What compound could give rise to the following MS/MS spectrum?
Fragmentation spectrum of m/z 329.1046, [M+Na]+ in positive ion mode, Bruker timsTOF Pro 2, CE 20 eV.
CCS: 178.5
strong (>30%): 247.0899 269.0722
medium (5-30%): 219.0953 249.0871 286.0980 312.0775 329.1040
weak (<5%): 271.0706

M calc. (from [M+Na]+): 329.1046 - 22.9892 = 306.1154 Da
Accurate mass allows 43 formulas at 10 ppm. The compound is C14H18N4O2S (+1.1 ppm, 8 rings plus double bonds).
How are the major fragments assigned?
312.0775 C14H15N3NaO2S+, loss of ammonia (H3N)
286.0980 C13H17N3NaOS+, loss of isocyanic acid (CHNO)
269.0722 C13H14N2NaOS+, loss of CH4N2O
247.0899 C13H15N2OS+, loss of CH3N2NaO
219.0953 C12H15N2S+, loss of C2H3N2NaO2
Observed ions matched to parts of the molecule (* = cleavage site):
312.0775 *C(=O)NC(=O)C(Sc1nc(C)cc(C)c1C#N)C(C)C
286.0980 *NC(=O)C(Sc1nc(C)cc(C)c1C#N)C(C)C
269.0722 *C(=O)C(Sc1nc(C)cc(C)c1C#N)C(C)C
247.0899 *C(=O)C(Sc1nc(C)cc(C)c1C#N)C(C)C
Solution: {2-[(3-cyano-4,6-dimethylpyridin-2-yl)sulfanyl]-3-methylbutanoyl}urea (C14H18N4O2S), SMILES Cc1cc(C)c(C#N)c(SC(C(=O)NC(N)=O)C(C)C)n1.
